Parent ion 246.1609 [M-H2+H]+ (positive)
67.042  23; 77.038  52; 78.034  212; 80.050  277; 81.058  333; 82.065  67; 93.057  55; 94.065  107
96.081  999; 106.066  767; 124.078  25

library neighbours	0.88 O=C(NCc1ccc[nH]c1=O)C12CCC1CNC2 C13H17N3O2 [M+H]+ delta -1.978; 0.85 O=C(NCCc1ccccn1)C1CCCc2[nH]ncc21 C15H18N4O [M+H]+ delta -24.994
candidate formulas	C11H22FN3O2 (-1.3 ppm), C14H21N3O (+3.3 ppm), C12H26NO2P (-3.4 ppm), C13H26ClNO (-4.1 ppm), C7H18FN9 (+9.5 ppm)
formula	C14H21N3O
rdbe	6
smiles	CN1CCC(CC(=O)NCCc2ccccn2)C1
instrument	Bruker timsTOF Pro 2
collision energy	60 eV
